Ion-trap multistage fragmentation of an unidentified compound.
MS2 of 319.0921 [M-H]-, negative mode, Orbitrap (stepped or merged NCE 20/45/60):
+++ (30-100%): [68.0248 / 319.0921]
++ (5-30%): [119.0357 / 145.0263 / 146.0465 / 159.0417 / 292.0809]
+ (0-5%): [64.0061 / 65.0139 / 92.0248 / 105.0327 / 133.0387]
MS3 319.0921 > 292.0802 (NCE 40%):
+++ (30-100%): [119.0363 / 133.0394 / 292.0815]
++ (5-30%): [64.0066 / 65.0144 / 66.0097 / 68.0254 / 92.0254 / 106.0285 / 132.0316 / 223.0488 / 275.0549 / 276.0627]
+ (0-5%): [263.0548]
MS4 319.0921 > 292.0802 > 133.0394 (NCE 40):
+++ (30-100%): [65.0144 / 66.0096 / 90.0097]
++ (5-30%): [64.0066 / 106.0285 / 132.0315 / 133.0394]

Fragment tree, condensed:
C14H10F3N6- -(CHN)-> C13H9F3N5-
{"formula": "C14H11F3N6", "smiles": "FC(F)(F)c1cccc(CNc2cc(-n3cncn3)ncn2)c1"}
